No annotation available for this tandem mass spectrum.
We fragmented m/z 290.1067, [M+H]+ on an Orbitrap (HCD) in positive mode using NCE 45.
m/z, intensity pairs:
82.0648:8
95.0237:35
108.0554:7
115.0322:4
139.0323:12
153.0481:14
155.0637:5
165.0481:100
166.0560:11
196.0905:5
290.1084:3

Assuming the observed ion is [M+H]+, M is 290.1067 - 1.0073 = 289.0994 Da.
5 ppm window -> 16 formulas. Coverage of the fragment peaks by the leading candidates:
C12H17ClFN3O2 +0.3 ppm, 98%
C13H15N5OS -1.1 ppm, 100%
C9H18ClF2N3O3 -3.6 ppm, 73%
Looks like C13H15N5OS is the answer: fragments fit, -1.1 ppm, RDBE 9.
MS2 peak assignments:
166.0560 C8H10N2S+, loss of C5H6N3O
165.0481 C8H9N2S+, loss of C5H7N3O
153.0481 C7H9N2S+, loss of C6H7N3O
139.0323 C6H7N2S+, loss of C7H9N3O
95.0237 C4H3N2O+, loss of C9H13N3S
Cleavage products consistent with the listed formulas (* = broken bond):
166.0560 *Cc1c(C)nc2sc(C)cn12
165.0481 *Cc1c(C)nc2sc(C)cn12
153.0481 *c1c(C)nc2sc(C)cn12
95.0237 *C(=O)c1cn[nH]c1
Taken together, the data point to Cc1cn2c(CN(C)C(=O)c3cn[nH]c3)c(C)nc2s1 (C13H15N5OS).
